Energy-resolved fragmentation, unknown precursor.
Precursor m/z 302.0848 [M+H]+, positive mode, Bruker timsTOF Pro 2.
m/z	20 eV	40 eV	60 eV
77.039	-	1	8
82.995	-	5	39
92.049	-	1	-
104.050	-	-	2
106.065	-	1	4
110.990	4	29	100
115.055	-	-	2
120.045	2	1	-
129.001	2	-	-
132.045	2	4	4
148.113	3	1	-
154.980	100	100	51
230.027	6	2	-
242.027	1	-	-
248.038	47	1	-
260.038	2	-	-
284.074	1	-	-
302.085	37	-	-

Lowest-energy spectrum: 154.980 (C6H3O3S+) on top. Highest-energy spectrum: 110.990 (C5H3OS+) on top.
Formula: C16H15NO3S. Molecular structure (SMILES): c1ccccc1N(CC1CC1)C(=O)c1ccc(C(=O)O)s1.
